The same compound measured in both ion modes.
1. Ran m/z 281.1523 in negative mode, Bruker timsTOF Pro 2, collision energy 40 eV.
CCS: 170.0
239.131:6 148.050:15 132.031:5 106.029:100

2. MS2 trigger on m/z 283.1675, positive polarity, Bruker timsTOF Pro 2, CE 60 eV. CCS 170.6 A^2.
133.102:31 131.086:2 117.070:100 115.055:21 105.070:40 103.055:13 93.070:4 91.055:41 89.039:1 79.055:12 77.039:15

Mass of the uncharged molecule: 282.1596 from 281.1523 as [M-H]-; 282.1602 from 283.1675 as [M+H]+.
State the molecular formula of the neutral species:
C15H18N6
Annotate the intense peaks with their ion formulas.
from the [M+H]+ precursor, 133.102 C10H13+; 117.070 C9H9+; 115.055 C9H7+; 105.070 C8H9+; 91.055 C7H7+
Which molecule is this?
9-{[3-(propan-2-yl)phenyl]methyl}-9H-purine-2,6-diamine
Structure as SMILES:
CC(C)c1cccc(Cn2cnc3c(N)nc(N)nc32)c1
